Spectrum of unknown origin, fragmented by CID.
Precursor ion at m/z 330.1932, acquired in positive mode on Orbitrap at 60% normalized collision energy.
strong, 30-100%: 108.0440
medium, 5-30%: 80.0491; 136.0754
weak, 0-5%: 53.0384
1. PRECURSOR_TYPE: [M+H]+
2. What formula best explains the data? C17H23N5O2
3. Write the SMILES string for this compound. CCOc1ccc(CN2CCC(NC(=O)c3ccnn3C)C2)cn1
